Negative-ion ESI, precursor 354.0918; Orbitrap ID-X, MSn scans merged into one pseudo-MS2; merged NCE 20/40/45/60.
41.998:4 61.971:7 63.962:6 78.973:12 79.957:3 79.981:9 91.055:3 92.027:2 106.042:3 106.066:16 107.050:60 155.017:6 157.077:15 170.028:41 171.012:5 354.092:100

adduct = [M-H]-
neutral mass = 355.0991
formula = C18H17N3O3S
smiles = Cc1ccc(S(=O)(=O)NC(=O)c2ccn(Cc3ccccc3)n2)cc1
